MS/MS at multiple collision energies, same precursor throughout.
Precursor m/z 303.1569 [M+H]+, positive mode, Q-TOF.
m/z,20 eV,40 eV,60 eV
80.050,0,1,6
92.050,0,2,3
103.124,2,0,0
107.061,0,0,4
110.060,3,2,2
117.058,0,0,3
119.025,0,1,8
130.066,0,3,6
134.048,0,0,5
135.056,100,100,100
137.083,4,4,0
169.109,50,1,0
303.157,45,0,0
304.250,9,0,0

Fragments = 169.109 C7H13N4O+; 135.056 C7H7N2O+
Formula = C14H18N6O2
Smiles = COC1CN(C(=O)Nc2ccnc(C)c2)CC1c1c[nH]nn1
